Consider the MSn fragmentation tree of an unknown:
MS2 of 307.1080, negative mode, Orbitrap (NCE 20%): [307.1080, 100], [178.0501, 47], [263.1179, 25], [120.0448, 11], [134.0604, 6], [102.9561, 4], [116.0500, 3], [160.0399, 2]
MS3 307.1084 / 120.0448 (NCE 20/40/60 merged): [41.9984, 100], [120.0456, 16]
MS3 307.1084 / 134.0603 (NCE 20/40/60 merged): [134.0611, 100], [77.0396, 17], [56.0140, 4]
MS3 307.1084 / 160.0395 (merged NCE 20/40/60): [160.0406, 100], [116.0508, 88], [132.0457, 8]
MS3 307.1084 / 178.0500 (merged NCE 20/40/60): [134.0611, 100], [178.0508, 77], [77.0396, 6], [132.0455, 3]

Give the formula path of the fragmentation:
C18H15N2O3-, minus C11H9NO2 gives C7H6NO-
C18H15N2O3-, minus C10H7NO2 gives C8H8NO-
C18H15N2O3-, minus C9H9NO gives C9H6NO2-
C18H15N2O3-, minus C9H7N gives C9H8NO3-
{"adduct": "[M-H]-", "formula": "C18H16N2O3", "smiles": "O=C(NC(Cc1c[nH]c2ccccc12)C(=O)O)c1ccccc1", "name": "N-benzoyltryptophan"}
